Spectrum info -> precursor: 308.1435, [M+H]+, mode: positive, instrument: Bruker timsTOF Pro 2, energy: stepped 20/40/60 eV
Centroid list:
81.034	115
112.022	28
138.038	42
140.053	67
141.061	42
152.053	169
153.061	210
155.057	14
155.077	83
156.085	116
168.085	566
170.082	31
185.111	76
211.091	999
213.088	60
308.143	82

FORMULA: C15H21N3O2S
SMILES: CC(C)(C)c1csc(CCNC(=O)NCc2ccco2)n1
